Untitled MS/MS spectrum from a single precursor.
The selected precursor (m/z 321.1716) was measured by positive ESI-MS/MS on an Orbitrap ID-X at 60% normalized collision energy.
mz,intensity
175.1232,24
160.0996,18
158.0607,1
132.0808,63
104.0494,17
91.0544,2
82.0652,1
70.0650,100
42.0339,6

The [M+H]+ assignment implies a neutral mass of 321.1716 - 1.0073 = 320.1643 Da.
Entry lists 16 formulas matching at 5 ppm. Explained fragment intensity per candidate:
C19H20N4O +1.9 ppm, 99%
C17H25N2O2P -3.3 ppm, 100%
C18H25ClN2O -3.8 ppm, 100%
Fragment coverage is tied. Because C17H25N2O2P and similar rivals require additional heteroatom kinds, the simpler C19H20N4O is chosen (+1.9 ppm; RDBE 12).
Fragment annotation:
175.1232 C11H15N2+, loss of C8H6N2O
160.0996 C10H12N2+, loss of C9H9N2O
132.0808 C9H10N+, loss of C10H11N3O
104.0494 C7H6N+, loss of C12H15N3O
70.0650 C4H8N+, loss of C15H13N3O
Annotated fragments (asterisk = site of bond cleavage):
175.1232 *CN1CCN(c2ccccc2)CC1
160.0996 *N1CCN(c2ccccc2)CC1
Confirmed: c1(CN2CCN(c3ccccc3)CC2)nnc(-c2ccccc2)o1 (C19H20N4O).
